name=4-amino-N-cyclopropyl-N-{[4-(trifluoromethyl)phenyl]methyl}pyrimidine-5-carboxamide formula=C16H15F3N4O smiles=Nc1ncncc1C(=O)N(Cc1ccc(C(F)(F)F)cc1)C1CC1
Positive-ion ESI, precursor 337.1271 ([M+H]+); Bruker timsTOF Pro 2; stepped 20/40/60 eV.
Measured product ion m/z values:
95.0252 / 6
95.0488 / 5
109.0479 / 7
122.0359 / 15 <C5H4N3O+>
159.0427 / 32 <C8H6F3+>
163.0625 / 5 <C7H7N4O+>
216.1006 / 9 <C11H13F3N+>
337.1290 / 100 <C16H16F3N4O+>
CCS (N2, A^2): 179.4
